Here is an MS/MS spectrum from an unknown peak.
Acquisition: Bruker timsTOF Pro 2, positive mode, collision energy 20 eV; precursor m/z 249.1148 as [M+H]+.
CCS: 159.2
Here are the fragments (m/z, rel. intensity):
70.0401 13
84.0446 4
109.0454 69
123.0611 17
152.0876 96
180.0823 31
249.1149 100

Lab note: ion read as [M+H]+, so M = 249.1148 - 1.0073 = 248.1075 Da.
10 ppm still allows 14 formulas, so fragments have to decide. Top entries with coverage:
C12H13FN4O +0.7 ppm, 100%
C11H20O4S -2.8 ppm, 55%
C9H14F2N4O2 -3.9 ppm, 100%
C10H18FN2O2P -5.9 ppm, 81%
C6H15F3N4O3 -8.5 ppm, 79%
In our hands C12H13FN4O and C9H14F2N4O2 covered the product ions equally; we went with C12H13FN4O (+0.7 ppm, RDBE 8).
Interpretation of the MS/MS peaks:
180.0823 C10H11FNO+, loss of C2H3N3
152.0876 C9H11FN+, loss of C3H3N3O
109.0454 C7H6F+, loss of C5H8N4O; fluorobenzyl
84.0446 C4H6NO+, loss of C8H8FN3
70.0401 C2H4N3+, loss of C10H10FNO
Parts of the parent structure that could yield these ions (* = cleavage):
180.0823 *C(C)C(=O)NCc1ccccc1F
109.0454 *Cc1ccccc1F
84.0446 *CNC(=O)C(*)C
70.0401 *n1cncn1
It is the C12H13FN4O compound drawn as CC(C(=O)NCc1ccccc1F)n1cncn1.
